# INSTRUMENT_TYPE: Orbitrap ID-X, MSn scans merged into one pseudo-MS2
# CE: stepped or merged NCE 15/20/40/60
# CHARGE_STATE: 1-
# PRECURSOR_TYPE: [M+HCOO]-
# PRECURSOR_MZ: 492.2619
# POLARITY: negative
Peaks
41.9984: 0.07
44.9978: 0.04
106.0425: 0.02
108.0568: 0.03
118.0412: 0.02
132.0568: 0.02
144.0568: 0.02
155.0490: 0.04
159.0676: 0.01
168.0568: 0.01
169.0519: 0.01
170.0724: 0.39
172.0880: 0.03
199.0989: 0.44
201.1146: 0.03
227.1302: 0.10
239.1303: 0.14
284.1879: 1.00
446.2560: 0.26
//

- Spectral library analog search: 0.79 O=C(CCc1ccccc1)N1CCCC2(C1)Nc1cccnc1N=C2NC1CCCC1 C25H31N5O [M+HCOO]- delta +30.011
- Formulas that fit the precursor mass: C26H33N5O2 (+0.6 ppm), C21H36F3N5S (-1.5 ppm), C15H36ClF2N9O2 (-2.6 ppm), C16H40ClFN7O2P (-3.7 ppm); 37 CHNOPSFCl formulas within 5 ppm
- what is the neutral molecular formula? C26H33N5O2
- Annotated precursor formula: C27H34N5O4-
- Identify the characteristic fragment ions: 41.9984 = cyanate
- Is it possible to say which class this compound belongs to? Benzene and substituted derivatives
- Annotated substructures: amide; benzene ring; pyridine; piperidine
- Common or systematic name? 1-[3'-(CYCLOPENTYLAMINO)-1'H-SPIRO[PIPERIDINE-4,2'-PYRIDO[2,3-B]PYRAZIN]-1-YL]-2-(4-ETHOXYPHENYL)ETHAN-1-ONE
- Compound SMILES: CCOc1ccc(CC(=O)N2CCC3(CC2)Nc2cccnc2N=C3NC2CCCC2)cc1
